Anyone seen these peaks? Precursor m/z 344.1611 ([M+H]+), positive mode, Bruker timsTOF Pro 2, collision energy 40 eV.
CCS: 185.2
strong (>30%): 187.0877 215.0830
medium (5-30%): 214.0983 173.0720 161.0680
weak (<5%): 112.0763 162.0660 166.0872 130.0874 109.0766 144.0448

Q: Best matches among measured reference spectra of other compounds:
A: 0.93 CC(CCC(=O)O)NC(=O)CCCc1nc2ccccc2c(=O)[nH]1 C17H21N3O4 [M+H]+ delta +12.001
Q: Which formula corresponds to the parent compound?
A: C18H21N3O4
Q: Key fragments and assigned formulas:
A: 215.0830 C12H11N2O2+; 214.0983 C12H12N3O+; 187.0877 C11H11N2O+
Q: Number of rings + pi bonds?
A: 10
Q: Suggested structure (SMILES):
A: O=C(CCCc1nc2ccccc2c(=O)[nH]1)NC1CCC(C(=O)O)C1
Q: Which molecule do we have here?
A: (1S,3R)-3-[4-(4-oxo-3,4-dihydroquinazolin-2-yl)butanamido]cyclopentane-1-carboxylic acid
